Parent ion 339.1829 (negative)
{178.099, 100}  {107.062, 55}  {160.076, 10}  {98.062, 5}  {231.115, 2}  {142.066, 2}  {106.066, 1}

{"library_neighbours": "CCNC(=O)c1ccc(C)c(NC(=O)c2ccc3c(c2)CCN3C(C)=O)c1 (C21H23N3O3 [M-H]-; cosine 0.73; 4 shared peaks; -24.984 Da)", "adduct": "[M-H]-", "candidate_formulas": "C11H26ClFN8O (-0.1 ppm), C10H26FN8O2P (+0.4 ppm), C19H24N4O2 (+0.7 ppm), C16H25FN4O3 (-2.6 ppm), C14H22F2N8 (-9.9 ppm); 37 CHNOPSFCl formulas within 10 ppm", "formula": "C19H24N4O2", "rdbe": "10", "smiles": "Cc1ccc(NC(=O)CN(C)CCC(=O)Nc2ccccc2C)nc1", "instrument": "Bruker timsTOF Pro 2", "collision_energy": "stepped 20/40/60 eV", "ccs": "184.7"}
